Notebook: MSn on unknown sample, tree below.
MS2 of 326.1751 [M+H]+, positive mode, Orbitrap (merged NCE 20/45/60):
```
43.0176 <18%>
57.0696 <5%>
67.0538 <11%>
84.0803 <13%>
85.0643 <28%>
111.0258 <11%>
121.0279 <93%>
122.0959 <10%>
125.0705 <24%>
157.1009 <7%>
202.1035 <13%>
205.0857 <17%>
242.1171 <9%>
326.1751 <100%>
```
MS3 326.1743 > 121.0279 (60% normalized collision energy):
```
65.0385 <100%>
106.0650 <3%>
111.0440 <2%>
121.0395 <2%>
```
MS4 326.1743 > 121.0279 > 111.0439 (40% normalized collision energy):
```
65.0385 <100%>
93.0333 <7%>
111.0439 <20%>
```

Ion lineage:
C20H24NO3+ -(C13H19NO)-> C7H5O2+
- Molecular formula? C20H23NO3
- Structure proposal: Cc1cccc(C)c1NC(=O)c1ccc(OCC2CCCO2)cc1
- State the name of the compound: N-(2,6-dimethylphenyl)-4-(tetrahydro-2-furanylmethoxy)benzamide
